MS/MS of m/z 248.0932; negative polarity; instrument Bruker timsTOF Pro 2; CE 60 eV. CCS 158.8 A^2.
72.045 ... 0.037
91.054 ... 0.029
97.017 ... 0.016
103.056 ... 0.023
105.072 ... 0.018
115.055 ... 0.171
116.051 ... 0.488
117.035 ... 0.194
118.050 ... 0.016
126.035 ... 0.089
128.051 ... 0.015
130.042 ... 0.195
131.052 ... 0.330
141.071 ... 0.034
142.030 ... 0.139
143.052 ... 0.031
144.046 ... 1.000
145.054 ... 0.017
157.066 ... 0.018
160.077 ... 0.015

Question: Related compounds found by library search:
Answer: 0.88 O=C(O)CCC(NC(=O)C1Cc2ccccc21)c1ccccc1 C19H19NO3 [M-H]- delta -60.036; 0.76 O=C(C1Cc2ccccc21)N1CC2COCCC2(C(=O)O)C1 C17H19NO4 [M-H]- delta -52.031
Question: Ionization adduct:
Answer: [M-H]-
Question: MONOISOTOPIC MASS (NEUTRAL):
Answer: 249.1001
Question: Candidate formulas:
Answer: C13H15NO4 (+1.5 ppm), C14H11N5 (-3.9 ppm), C8H16ClN5O2 (+4.9 ppm), C8H15F4NO3 (+6.7 ppm), C11H12FN5O (-8.5 ppm); 10 CHNOPSFCl formulas within 10 ppm
Question: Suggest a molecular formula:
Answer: C13H15NO4
Question: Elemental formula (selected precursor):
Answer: C13H14NO4-
Question: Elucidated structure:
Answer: CC(O)(CNC(=O)C1Cc2ccccc21)C(=O)O
Question: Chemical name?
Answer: 3-({bicyclo[4.2.0]octa-1,3,5-trien-7-yl}formamido)-2-hydroxy-2-methylpropanoic acid
